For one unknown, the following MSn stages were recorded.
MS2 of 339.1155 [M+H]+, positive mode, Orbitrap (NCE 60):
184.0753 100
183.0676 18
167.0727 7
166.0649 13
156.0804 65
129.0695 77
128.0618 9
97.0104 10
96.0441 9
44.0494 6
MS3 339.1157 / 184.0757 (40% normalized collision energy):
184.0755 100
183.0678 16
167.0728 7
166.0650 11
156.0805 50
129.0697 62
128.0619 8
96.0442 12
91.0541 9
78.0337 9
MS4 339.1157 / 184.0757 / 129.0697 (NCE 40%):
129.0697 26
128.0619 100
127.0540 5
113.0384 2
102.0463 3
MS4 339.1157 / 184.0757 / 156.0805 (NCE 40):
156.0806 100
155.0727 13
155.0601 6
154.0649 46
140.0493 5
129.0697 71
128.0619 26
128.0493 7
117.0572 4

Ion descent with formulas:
C19H19N2O2S+, minus C7H9NOS gives C12H10NO+, minus C2HNO gives C10H9+
C19H19N2O2S+, minus C7H9NOS gives C12H10NO+, minus CO gives C11H10N+
Which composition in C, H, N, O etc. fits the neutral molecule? C19H18N2O2S. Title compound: N-METHYL-N-[(2-PHENOXYPYRIDIN-3-YL)METHYL]-2-(THIOPHEN-2-YL)ACETAMIDE. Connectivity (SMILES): CN(Cc1cccnc1Oc1ccccc1)C(=O)Cc1cccs1.
